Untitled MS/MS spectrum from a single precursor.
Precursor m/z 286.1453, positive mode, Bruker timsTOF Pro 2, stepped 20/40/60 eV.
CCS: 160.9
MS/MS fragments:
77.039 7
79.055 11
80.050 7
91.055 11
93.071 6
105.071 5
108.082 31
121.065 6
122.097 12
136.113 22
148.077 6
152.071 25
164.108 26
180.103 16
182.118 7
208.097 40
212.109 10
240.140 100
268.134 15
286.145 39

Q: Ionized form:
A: [M+H-H2O]+
Q: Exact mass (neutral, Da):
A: 303.1482
Q: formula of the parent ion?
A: C14H21FNO4+
Q: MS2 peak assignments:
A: 240.140 C13H19FNO2+; 208.097 C11H14NO3+; 108.082 C4H11FNO+
Q: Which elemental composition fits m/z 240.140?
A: C13H19FNO2+
Q: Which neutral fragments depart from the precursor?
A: CH2O2 (formic acid (or H2O + CO)) to 240.140
Q: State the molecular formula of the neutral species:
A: C14H22FNO5
Q: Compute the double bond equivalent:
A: 4
Q: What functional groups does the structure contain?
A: carboxylic acid; alcohol; carbamate; piperidine
Q: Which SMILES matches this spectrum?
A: O=C(OCCCF)N1CCCC(O)(C2(C(=O)O)CCC2)C1
